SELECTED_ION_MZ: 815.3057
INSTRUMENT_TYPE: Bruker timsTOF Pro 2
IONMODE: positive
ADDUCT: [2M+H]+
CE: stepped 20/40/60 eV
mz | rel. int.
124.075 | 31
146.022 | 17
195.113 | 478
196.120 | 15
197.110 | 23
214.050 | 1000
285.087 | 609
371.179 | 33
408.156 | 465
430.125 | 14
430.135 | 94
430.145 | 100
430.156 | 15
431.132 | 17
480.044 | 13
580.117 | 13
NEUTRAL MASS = 407.1481
FORMULA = C22H21N3O5
FRAGMENTS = 408.156 C22H22N3O5+, 285.087 C15H13N2O4+, 214.050 C12H8NO3+, 195.113 C10H15N2O2+, 124.075 C7H10NO+
NAME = N-[2-({1-[(4-methoxyphenyl)carbamoyl]ethyl}carbamoyl)phenyl]furan-2-carboxamide
SMILES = c1cccc(C(=O)NC(C)C(=O)Nc2ccc(OC)cc2)c1NC(=O)c1ccco1
